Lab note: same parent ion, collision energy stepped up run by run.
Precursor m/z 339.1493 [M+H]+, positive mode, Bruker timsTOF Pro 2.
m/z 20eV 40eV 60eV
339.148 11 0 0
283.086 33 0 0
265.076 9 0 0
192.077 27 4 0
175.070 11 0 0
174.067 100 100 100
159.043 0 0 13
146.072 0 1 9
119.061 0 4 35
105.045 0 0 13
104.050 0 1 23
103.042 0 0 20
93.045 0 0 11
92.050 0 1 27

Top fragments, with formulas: 283.086 C11H15N4O3S+, 174.067 C9H8N3O+, 93.045 C5H5N2+
Assigned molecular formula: C15H22N4O3S
Structure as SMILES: Cn1ncc(C(=O)NCCS(=O)(=O)C(C)(C)C)c1-n1cccc1
